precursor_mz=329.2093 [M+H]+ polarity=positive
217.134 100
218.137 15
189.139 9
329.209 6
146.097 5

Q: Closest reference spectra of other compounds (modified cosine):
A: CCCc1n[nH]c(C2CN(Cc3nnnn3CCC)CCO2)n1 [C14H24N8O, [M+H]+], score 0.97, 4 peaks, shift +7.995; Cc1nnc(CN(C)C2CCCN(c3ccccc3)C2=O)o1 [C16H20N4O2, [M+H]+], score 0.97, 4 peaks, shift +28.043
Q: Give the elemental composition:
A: C17H24N6O
Q: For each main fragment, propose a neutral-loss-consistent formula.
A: 217.134 C13H17N2O+; 189.139 C12H17N2+; 146.097 C10H12N+
Q: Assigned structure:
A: CCCn1nnnc1CN(C)C1CCCN(c2ccccc2)C1=O
Q: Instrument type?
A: Bruker timsTOF Pro 2
Q: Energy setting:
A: 20 eV
Q: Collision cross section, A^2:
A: 181.4
